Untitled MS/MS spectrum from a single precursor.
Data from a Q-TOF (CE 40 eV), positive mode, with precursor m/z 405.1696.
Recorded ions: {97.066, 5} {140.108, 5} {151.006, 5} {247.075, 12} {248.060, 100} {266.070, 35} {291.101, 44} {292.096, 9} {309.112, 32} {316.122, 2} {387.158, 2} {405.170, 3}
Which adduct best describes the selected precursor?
[M+H]+
Neutral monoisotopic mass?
404.1615
For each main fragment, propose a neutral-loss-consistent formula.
309.112 C14H18ClN4O2+, 248.060 C12H11ClN3O+, 140.108 C8H14NO+, 97.066 C6H9O+
Peak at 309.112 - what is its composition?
C14H18ClN4O2+
Chemical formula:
C20H25ClN4O3
What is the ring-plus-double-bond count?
10
What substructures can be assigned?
amide, benzene ring, morpholine, aryl chloride
Proposed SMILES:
CC(C)c1nc(C(=O)N2CCOC3(CCOCC3)C2)nn1-c1ccccc1Cl
Molecule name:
4-[1-(2-chlorophenyl)-5-(propan-2-yl)-1H-1,2,4-triazole-3-carbonyl]-1,9-dioxa-4-azaspiro[5.5]undecane
